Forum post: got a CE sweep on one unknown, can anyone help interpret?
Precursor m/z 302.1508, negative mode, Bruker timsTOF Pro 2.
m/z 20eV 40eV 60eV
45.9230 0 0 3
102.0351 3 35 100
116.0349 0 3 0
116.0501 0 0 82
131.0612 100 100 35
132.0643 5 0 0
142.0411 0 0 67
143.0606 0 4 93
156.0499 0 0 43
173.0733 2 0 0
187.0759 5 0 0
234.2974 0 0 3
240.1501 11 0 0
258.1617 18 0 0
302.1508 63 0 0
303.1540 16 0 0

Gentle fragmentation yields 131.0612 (C8H7N2-) as the main ion, while stronger fragmentation makes 102.0351 (C7H4N-) the main ion.
Adduct: [M-H]-
Fragments: 258.1617 C15H20N3O-, 240.1501 C15H18N3-, 143.0606 C9H7N2-, 142.0411 C8H4N3-, 131.0612 C8H7N2-, 116.0501 C8H6N-, 102.0351 C7H4N-
Formula: C16H21N3O3
Smiles: Cn1nc(C(=O)N(CC(=O)O)CC(C)(C)C)c2ccccc21
